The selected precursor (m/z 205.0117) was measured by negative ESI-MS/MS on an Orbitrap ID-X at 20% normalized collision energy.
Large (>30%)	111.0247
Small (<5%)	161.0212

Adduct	[M-H]-
Neutral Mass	206.0191
Formula	C8H5F3O3
Fragments	161.0212 C7H4F3O-; 111.0247 C6H4FO-
Smiles	OC(=O)c1c(F)cccc1OC(F)F
Name	2-(difluoromethoxy)-6-fluorobenzoic acid
